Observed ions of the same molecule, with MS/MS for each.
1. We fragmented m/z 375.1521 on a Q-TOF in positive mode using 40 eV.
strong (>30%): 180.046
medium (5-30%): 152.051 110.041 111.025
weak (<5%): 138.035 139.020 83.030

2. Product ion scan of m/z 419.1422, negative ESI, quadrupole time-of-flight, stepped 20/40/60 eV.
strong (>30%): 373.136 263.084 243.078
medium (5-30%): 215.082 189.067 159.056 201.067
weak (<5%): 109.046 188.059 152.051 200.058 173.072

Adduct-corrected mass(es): 374.1448 from 375.1521 as [M+H]+, 374.1440 from 419.1422 as [M+HCOO]-.
MolecularFormula:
C20H20F2N2O3
Peak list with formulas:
from the [M+H]+ precursor, 180.046 C9H7FNO2+, 152.051 C8H7FNO+, 138.035 C7H5FNO+
Compound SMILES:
CC(=O)Nc1ccc(F)c(C(=O)N2CCC(O)(Cc3ccc(F)cc3)C2)c1
